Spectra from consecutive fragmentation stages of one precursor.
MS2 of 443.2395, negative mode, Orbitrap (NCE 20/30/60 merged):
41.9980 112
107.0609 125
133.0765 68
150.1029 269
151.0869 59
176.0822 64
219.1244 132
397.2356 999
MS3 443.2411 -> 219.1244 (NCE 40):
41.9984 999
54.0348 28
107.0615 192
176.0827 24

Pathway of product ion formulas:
C22H31N6O4- -(C11H16N2O3)-> C11H15N4O-
{"adduct": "[M+HCOO]-", "formula": "C21H30N6O2", "smiles": "Cc1cc(N2CCN(C(=O)c3n[nH]c4c3CC(C)OC4C)CC2)nc(C(C)C)n1"}
